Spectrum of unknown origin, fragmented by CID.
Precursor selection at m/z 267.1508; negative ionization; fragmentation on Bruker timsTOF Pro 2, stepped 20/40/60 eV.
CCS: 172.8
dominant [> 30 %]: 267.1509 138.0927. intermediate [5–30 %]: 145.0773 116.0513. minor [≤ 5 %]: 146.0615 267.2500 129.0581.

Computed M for [M-H]-: 267.1508 + 1.0073 = 268.1581
Even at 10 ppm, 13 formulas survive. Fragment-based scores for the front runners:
C17H20N2O +1.9 ppm, 94%
C14H21FN2O2 -2.3 ppm, 94%
C7H18F2N8O +3.4 ppm, 94%
Coverage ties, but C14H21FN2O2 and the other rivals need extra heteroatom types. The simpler C17H20N2O is right (+1.9 ppm; RDBE 9).
Top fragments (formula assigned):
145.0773 C9H9N2-, loss of C8H10O
138.0927 C8H12NO-, loss of C9H7N
116.0513 C8H6N-, loss of C9H13NO
Substructures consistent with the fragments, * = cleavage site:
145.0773 *NCc1cc2ccccc2[nH]1
138.0927 *NC(=O)C1CC2CCC1C2
116.0513 *c1cc2ccccc2[nH]1
Best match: O=C(NCc1cc2ccccc2[nH]1)C1CC2CCC1C2 [C17H20N2O]
